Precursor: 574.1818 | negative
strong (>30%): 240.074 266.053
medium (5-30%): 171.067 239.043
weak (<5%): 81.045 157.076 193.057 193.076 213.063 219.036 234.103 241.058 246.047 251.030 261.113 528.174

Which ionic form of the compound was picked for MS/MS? [M+HCOO]-
Candidate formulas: C28H22F3N7O (-0.4 ppm), C35H25F2NO2 (-3.3 ppm), C17H32F5N5O4S2 (+3.8 ppm), C17H38F2N3O7PS2 (-3.9 ppm); 209 CHNOPSFCl formulas within 5 ppm
Based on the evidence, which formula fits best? C28H22F3N7O
Top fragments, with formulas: 261.113 C16H13N4-
Loss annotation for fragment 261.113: C13H10F3N3O3
Give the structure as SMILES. Cc1cn(-c2cc(NC(=O)c3ccc(C)c(Nc4nccc(-c5cccnc5)n4)c3)cc(C(F)(F)F)c2)cn1
Name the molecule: Nilotinib
Which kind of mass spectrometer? Orbitrap ID-X
Energy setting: NCE 60%
